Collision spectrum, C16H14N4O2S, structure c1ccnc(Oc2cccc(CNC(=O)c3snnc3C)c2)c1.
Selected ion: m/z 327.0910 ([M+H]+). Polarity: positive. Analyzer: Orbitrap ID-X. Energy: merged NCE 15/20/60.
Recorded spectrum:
89.038 3 (C7H5+)
96.044 4 (C5H6NO+)
129.070 4
154.065 3 (C11H8N+)
156.080 4 (C11H10N+)
172.076 3 (C11H10NO+)
183.068 37 (C12H9NO+)
184.076 100 (C12H10NO+)
199.087 6 (C12H11N2O+)
299.085 3
327.091 8 (C16H15N4O2S+)
